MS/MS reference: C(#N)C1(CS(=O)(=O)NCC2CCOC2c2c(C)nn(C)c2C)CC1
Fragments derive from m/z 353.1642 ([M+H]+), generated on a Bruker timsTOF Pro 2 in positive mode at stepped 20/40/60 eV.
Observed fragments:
{"peak_mz": [83.0500,109.0769,111.0925,137.1080,173.0388,179.1186,243.0804,353.1646], "height": [0.15,0.08,0.17,0.09,0.10,0.10,0.05,1.00], "ann": ["C5H7O+","C6H9N2+","C6H11N2+","C8H13N2+","","C10H15N2O+","C10H15N2O3S+","C16H25N4O3S+"]}
Collision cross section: 174.8
